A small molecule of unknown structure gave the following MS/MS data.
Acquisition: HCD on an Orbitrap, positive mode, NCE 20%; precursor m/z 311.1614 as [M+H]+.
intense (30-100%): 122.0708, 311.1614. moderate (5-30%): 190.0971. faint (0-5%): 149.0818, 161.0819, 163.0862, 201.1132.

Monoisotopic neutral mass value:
310.1542
Q: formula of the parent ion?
C16H19N6O+
Major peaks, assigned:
201.1132 C11H13N4+, 190.0971 C10H12N3O+, 122.0708 C6H8N3+
Q: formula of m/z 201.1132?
C11H13N4+
Interpret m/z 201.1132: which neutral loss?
C5H6N2O
Which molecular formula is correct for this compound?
C16H18N6O
Degrees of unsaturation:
11
What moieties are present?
amide, piperazine, pyrimidine
Proposed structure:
O=C(c1cc2c(nn1)CCC2)N1CCN(c2ncccn2)CC1
